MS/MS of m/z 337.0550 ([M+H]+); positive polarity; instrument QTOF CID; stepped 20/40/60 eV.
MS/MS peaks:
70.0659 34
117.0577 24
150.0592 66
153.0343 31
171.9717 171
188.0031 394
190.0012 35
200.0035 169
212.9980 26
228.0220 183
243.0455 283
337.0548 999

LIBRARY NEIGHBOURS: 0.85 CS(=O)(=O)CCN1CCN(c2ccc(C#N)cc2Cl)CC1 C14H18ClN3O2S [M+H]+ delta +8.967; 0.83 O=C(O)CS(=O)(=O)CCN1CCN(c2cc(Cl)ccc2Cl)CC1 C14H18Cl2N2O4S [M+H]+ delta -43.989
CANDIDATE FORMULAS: C11H16F4O3S2 (+0.1 ppm), C15H12O9 (-1.2 ppm), C13H18Cl2N2O2S (+3.3 ppm); 114 CHNOPSFCl formulas within 10 ppm
FORMULA: C13H18Cl2N2O2S
FRAGMENTS: 243.0455 C11H13Cl2N2+; 200.0035 C9H8Cl2N+; 188.0031 C8H8Cl2N+; 171.9717 C7H4Cl2N+; 150.0592 C5H12NO2S+
SMILES: CS(=O)(=O)CCN1CCN(c2c(Cl)cccc2Cl)CC1
NAME: 1-(2,6-dichlorophenyl)-4-(2-methanesulfonylethyl)piperazine
